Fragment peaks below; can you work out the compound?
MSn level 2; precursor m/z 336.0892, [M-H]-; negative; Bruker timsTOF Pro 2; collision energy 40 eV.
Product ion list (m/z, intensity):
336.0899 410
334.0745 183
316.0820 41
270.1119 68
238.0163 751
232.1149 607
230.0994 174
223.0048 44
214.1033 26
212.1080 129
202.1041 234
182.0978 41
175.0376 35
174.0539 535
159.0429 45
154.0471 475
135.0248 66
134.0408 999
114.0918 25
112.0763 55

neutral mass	337.0959
fragments	316.0820 C14H16F2NO3S-, 238.0163 C8H7F3NO2S-, 223.0048 C8H6F3O2S-, 159.0429 C8H6F3-, 112.0763 C6H10NO-
formula	C14H18F3NO3S
rdbe	5
smiles	Cc1cc(S(=O)(=O)NC2CCC(CO)C2)ccc1C(F)(F)F
